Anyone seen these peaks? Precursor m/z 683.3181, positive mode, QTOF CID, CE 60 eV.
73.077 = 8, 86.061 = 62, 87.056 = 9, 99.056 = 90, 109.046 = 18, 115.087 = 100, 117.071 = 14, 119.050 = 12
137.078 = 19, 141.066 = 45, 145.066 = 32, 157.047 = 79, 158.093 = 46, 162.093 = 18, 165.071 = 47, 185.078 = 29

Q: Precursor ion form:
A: [2M+H]+
Q: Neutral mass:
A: 341.1551
Q: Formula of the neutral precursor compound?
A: C16H21F2N3O3
Q: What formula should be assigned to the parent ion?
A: C32H43F4N6O6+
Q: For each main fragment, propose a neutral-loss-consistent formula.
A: 115.087 C5H11N2O+; 99.056 C4H7N2O+; 86.061 C4H8NO+
Q: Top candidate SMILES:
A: CCC(NC(=O)N1CCNC(=O)CC1)c1ccccc1OC(F)F
